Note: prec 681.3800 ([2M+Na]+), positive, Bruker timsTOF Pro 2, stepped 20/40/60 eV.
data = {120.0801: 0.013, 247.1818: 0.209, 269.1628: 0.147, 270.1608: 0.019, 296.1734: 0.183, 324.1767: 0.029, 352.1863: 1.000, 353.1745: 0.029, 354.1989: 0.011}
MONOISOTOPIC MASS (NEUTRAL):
329.1964
Determine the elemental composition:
C16H23N7O
What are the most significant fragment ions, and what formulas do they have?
352.1863 C16H23N7NaO+
Which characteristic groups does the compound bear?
amide; piperidine
Best-matching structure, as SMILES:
O=C(C1CCCN(c2ccc3nnnn3n2)C1)N1CCCCCC1
